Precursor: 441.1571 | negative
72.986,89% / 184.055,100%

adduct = [M-H]-
formula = C20H25F3N4O2S
precursor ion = C20H24F3N4O2S-
fragments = 184.055 C7H10N3OS-
smiles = CC(C)CC(NC(=O)Nc1nnc(C2CCOCC2)s1)c1cccc(C(F)(F)F)c1
instrument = Bruker timsTOF Pro 2
collision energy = 60 eV
ccs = 225.0
